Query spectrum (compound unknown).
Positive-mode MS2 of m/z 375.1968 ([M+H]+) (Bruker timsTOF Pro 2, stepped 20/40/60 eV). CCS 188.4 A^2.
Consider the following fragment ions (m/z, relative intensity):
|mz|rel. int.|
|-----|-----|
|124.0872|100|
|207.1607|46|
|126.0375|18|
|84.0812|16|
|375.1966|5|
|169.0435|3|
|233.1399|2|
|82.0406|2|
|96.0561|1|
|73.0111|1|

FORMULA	C18H26N6OS
SMILES	Cc1cnc(C(C)NC(=O)N2CCCCC2c2nnc3n2CCCC3)s1
